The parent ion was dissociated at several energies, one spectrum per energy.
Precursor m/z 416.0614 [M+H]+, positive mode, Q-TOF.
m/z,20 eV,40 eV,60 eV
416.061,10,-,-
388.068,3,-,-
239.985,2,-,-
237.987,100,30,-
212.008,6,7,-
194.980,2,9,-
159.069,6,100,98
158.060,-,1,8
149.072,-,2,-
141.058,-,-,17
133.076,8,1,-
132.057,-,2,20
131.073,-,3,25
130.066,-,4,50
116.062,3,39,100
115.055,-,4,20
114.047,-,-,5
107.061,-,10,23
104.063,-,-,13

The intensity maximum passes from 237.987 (C10H9BrNO+) at low energy to 116.062 (C9H8+) at high energy.
Which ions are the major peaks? 237.987 C10H9BrNO+, 159.069 C10H9NO+, 141.058 C10H7N+, 132.057 C7H6N3+, 131.073 C9H9N+, 130.066 C9H8N+, 116.062 C9H8+, 115.055 C9H7+. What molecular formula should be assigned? C19H18BrN3O3. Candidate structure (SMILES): N(C(C)=O)c1ccc(NC(=O)C(=O)N2CCc3cc(Br)ccc3C2)cc1.
